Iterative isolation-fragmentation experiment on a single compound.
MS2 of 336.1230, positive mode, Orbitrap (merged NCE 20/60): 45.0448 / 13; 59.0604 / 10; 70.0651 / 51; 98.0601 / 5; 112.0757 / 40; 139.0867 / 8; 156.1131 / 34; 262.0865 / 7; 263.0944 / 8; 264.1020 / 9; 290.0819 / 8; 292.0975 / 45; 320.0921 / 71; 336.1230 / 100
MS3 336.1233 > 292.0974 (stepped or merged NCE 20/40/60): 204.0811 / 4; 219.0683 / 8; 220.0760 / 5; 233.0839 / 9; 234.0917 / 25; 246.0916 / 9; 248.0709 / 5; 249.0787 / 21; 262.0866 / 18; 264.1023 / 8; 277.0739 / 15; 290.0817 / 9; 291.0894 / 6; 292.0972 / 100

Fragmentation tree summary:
C20H18NO4+ -(C2H4O)-> C18H14NO3+
- Which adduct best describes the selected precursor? [M]+
- Elemental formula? C20H18NO4+
- Biosynthetic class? Alkaloids; Tyrosine alkaloids; Protoberberine alkaloids
- Name: Epiberberine
- What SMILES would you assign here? COc1cc2c(cc1OC)-c1cc3ccc4c(c3c[n+]1CC2)OCO4
